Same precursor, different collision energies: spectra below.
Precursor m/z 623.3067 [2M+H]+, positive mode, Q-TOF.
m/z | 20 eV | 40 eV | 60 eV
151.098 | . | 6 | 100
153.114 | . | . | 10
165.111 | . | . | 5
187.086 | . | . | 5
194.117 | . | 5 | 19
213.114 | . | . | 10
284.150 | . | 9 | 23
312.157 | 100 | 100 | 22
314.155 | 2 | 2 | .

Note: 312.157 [C15H18N7O+] is the top peak at low CE, replaced by 151.098 [C7H11N4+] once the energy is high.
FORMULA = C15H17N7O
SMILES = CCc1nnc2n1CCN(C(=O)Cn1nnc3ccccc31)C2
NAME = 2-(1H-1,2,3-benzotriazol-1-yl)-1-{3-ethyl-5H,6H,7H,8H-[1,2,4]triazolo[4,3-a]pyrazin-7-yl}ethan-1-one
